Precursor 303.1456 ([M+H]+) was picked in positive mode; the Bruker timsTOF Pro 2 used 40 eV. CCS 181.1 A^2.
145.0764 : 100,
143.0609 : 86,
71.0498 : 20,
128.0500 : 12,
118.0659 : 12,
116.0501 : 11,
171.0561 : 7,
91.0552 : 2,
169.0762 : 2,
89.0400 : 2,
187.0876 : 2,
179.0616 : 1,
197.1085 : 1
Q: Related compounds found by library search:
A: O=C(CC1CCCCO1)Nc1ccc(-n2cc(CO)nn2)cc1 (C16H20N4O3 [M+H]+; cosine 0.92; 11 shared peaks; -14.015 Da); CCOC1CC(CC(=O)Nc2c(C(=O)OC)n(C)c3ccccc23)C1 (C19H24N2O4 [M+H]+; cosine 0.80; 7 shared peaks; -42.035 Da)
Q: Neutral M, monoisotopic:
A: 302.1379
Q: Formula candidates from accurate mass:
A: C15H18N4O3 (+1.4 ppm), C10H18F4N4O2 (+5.7 ppm), C13H15FN8 (-6.8 ppm), C15H18F4N2 (-7.6 ppm), C9H23ClN4O5 (+8.7 ppm); 33 CHNOPSFCl formulas within 10 ppm
Q: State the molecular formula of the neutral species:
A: C15H18N4O3
Q: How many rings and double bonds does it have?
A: 9
Q: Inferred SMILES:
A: c1(-n2cc(CO)nn2)ccc(NC(=O)CC2CCCO2)cc1
Q: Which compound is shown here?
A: N-{4-[4-(hydroxymethyl)-1H-1,2,3-triazol-1-yl]phenyl}-2-(oxolan-2-yl)acetamide
